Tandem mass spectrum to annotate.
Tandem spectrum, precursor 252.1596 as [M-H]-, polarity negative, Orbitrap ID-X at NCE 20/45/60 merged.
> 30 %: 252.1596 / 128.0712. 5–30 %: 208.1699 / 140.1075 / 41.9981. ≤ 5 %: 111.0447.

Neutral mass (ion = [M-H]-): 252.1596 + 1.0073 = 253.1669 Da.
Mass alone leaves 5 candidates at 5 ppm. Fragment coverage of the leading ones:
C9H24ClN5O -0.2 ppm, 0%
C8H24N5O2P +0.5 ppm, 75%
C7H20FN7O2 +2.5 ppm, 58%
C14H23NO3 -3.6 ppm, 100%
Fragment-based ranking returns C14H23NO3; error = -3.6 ppm, RDBE = 4.
How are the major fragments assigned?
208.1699 C13H22NO-, loss of carbon dioxide (CO2)
140.1075 C8H14NO-, loss of C6H8O2
128.0712 C6H10NO2-, loss of C8H12O
41.9981 CNO-, loss of C13H22O2; cyanate
Confirmed: O=C(O)C1CCC(NC(=O)C2CCCCCC2)C1 (C14H23NO3).
